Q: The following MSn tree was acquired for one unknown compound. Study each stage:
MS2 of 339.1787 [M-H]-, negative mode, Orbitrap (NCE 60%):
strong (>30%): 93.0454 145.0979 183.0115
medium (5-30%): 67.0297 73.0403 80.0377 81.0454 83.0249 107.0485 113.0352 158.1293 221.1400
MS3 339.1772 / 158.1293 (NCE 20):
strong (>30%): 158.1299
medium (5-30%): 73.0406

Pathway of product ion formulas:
C14H23N6O4-, minus C7H7N3O3 gives C7H16N3O-
Question: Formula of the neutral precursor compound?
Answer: C14H24N6O4
Question: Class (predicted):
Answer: Organic acids and derivatives > Carboxylic acids and derivatives > Amino acids, peptides, and analogues
Question: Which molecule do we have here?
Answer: Glycylhistidyllysine
Question: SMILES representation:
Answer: NCCCCC(NC(=O)C(Cc1cnc[nH]1)NC(=O)CN)C(=O)O
